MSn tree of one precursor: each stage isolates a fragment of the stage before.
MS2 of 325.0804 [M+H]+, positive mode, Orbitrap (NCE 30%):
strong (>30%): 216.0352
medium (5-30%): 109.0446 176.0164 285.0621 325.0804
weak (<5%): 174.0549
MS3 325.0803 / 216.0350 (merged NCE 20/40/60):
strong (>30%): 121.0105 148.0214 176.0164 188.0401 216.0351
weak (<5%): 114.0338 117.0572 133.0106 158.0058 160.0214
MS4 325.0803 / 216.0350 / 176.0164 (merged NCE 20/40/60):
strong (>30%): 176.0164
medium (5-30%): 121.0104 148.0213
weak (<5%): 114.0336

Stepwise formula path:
C18H14FN2OS+, minus C7H6F gives C11H8N2OS+, minus C2H2N gives C9H6NOS+
Formula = C18H13FN2OS
Smiles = N#CCSc1nccc2c(OCc3ccc(F)cc3)cccc12
